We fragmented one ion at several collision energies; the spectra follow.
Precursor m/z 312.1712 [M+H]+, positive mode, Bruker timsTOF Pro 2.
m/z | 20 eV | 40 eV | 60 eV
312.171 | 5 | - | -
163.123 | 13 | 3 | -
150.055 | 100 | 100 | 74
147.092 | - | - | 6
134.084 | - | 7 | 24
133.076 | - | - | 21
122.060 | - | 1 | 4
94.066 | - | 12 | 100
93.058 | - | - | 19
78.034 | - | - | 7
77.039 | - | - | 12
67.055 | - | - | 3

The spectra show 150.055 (C8H8NO2+) as the strongest signal at low energy, with 94.066 (C6H8N+) taking its place at high energy.
formula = C18H21N3O2
smiles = CCN1CCN(C(=O)c2c(C)cc(C)[nH]c2=O)c2ccccc21
